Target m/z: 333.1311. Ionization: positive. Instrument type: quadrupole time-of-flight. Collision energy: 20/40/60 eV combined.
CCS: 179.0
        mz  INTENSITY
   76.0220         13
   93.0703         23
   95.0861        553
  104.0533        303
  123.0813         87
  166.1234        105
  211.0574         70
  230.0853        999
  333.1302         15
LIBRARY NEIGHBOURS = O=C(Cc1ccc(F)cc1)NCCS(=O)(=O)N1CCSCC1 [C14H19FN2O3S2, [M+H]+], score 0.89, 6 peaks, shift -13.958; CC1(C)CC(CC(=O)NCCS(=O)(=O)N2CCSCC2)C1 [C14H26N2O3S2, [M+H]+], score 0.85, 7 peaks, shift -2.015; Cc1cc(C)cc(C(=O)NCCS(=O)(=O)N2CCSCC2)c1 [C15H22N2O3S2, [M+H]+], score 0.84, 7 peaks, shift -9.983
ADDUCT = [M+H]+
CANDIDATE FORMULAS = C11H17FN6O5 (-1.9 ppm), C7H13F5N10 (-2.0 ppm), C14H24N2O3S2 (+3.0 ppm), C11H20N6O4S (-8.6 ppm), C15H21FO7 (-10.0 ppm); 69 CHNOPSFCl formulas within 10 ppm
FORMULA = C14H24N2O3S2
FRAGMENTS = 230.0853 C10H16NO3S+; 166.1234 C10H16NO+; 123.0813 C8H11O+; 104.0533 C4H10NS+; 95.0861 C7H11+
SMILES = O=C(NCCS(=O)(=O)N1CCSCC1)C1CC2CCC1C2
